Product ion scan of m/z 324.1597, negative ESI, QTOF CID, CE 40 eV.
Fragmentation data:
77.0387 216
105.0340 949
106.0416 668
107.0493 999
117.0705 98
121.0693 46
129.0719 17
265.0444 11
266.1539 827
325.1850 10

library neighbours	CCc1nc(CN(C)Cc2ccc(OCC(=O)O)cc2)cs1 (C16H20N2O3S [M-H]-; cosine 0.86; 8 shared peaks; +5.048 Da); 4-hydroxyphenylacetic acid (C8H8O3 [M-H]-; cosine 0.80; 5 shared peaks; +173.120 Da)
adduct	[M-H]-
candidate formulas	C10H21F2N7O3 (-1.3 ppm), C20H23NO3 (-2.5 ppm), C11H25FN5O3P (-2.9 ppm), C15H29ClFNOS (+8.4 ppm); 33 CHNOPSFCl formulas within 10 ppm
formula	C20H23NO3
fragments	266.1539 C18H20NO-; 107.0493 C7H7O-; 105.0340 C7H5O-
groups	carboxylic acid; tertiary amine; benzene ring
smiles	CN(Cc1ccc(OCC(=O)O)cc1)CC1CC1c1ccccc1
